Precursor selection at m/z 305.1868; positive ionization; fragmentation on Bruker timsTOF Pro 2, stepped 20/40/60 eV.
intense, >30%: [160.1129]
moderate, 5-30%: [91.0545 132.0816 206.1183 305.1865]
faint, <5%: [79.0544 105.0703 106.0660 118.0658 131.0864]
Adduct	[M+H]+
Candidate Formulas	C14H25FN2O4 (-1.0 ppm), C17H24N2O3 (+2.7 ppm), C17H24F4 (-6.2 ppm), C12H22F2N6O (-9.2 ppm), C14H25F5O (-10.0 ppm); 16 CHNOPSFCl formulas within 10 ppm
Formula	C17H24N2O3
Fragments	206.1183 C12H16NO2+; 160.1129 C11H14N+; 132.0816 C9H10N+; 106.0660 C7H8N+; 91.0545 C7H7+
Smiles	COC(=O)CC(C)NC(=O)C(c1ccccc1)N1CCCC1
Name	methyl 3-[2-phenyl-2-(pyrrolidin-1-yl)acetamido]butanoate
